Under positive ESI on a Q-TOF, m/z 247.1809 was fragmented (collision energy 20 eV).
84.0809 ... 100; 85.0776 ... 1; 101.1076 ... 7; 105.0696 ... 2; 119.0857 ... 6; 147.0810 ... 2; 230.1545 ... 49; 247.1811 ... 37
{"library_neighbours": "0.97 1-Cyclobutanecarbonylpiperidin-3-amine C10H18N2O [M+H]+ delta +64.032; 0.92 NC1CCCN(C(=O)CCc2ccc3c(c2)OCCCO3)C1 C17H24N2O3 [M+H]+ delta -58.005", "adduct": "[M+H]+", "neutral_mass": "246.1732", "candidate_formulas": "C15H22N2O (+1.7 ppm), C12H23FN2O2 (-3.0 ppm), C13H27O2P (-5.1 ppm), C14H27ClO (-5.8 ppm), C8H19FN8 (+7.9 ppm)", "formula": "C15H22N2O", "precursor_ion": "C15H23N2O+", "fragments": "230.1545 C15H20NO+; 119.0857 C9H11+; 101.1076 C5H13N2+; 84.0809 C5H10N+", "smiles": "Cc1ccccc1CCC(=O)N1CCCC(N)C1"}
